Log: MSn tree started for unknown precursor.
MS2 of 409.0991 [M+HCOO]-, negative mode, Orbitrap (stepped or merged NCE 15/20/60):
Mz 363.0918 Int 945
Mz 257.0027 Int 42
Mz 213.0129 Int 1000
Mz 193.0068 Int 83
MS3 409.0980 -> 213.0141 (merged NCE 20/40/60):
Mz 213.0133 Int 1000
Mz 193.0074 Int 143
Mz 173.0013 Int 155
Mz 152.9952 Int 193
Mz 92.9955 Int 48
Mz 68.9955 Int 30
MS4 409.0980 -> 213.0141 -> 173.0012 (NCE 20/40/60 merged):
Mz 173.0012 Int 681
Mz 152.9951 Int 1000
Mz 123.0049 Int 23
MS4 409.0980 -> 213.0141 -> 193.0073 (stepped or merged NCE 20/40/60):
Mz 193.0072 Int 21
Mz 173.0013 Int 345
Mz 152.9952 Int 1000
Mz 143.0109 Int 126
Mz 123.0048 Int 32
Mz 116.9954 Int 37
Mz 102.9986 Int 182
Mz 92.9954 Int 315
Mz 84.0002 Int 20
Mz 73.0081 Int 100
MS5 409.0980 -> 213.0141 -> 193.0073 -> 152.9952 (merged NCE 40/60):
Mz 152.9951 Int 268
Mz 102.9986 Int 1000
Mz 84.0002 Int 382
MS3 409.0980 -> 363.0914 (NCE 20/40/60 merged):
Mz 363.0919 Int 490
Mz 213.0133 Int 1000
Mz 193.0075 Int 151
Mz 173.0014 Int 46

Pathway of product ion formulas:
C17H15F6N2O3- -(C9H12N2O3)-> C8H3F6- -(F2H2)-> C8HF4-
C17H15F6N2O3- -(C9H12N2O3)-> C8H3F6- -(FH)-> C8H2F5-
C17H15F6N2O3- -(CH2O2)-> C16H13F6N2O-
Question: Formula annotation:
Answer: C16H14F6N2O
Question: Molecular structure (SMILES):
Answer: O=C(NCCCn1cccc1)c1cc(C(F)(F)F)cc(C(F)(F)F)c1
